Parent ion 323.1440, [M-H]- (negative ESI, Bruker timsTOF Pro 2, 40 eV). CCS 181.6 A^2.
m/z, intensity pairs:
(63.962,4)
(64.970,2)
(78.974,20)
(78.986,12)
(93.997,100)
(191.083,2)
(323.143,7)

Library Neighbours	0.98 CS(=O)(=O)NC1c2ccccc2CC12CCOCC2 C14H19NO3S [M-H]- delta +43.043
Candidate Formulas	C14H18F2N6O (+0.8 ppm), C16H24N2O3S (+1.6 ppm), C11H19F3N6O2 (-2.7 ppm), C13H23ClF2N4O (-4.8 ppm), C14H21FN6S (-6.1 ppm); 40 CHNOPSFCl formulas within 10 ppm
Formula	C16H24N2O3S
Fragments	93.997 CH4NO2S-; 78.986 CH3O2S-; 78.974 HNO2S-; 63.962 O2S-
Smiles	Cc1ccc(C(=O)N2CCCCC2CNS(C)(=O)=O)c(C)c1
